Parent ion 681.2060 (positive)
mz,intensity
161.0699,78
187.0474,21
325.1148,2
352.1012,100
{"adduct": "[2M+Na]+", "formula": "C13H14F3N5O2", "precursor_ion": "C26H28F6N10NaO4+", "smiles": "Cc1ccn(C)c(=O)c1NC(=O)Nc1ccn(CC(F)(F)F)n1", "instrument": "Bruker timsTOF Pro 2", "collision_energy": "20/40/60 eV combined", "ccs": "240.2"}
